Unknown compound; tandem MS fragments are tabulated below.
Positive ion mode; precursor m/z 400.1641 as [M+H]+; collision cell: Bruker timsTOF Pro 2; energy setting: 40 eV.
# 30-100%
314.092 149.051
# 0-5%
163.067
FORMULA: C19H21F4N3O2
SMILES: OC1(CCN2CCC(c3nc(-c4cccc(F)c4)no3)(C(F)(F)F)C2)CCC1
